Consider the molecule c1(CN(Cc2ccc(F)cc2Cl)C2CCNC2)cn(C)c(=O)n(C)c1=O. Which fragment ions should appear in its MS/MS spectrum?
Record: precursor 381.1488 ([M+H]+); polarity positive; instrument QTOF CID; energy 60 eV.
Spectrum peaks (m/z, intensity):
96.0447 100
143.0068 6
153.0660 17
